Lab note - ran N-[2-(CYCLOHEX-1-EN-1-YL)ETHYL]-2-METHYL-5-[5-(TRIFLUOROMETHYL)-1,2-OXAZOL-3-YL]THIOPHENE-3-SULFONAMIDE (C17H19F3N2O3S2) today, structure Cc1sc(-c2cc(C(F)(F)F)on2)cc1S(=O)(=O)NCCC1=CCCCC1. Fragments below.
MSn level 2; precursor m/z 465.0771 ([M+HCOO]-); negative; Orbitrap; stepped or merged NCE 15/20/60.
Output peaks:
Big peaks (above 30% of base peak) at m/z 136.0013 [C4HF3NO-], 419.0716 [C17H18F3N2O3S2-].
Mid-size peaks (5-30%) at m/z 65.9984 [C3NO-].
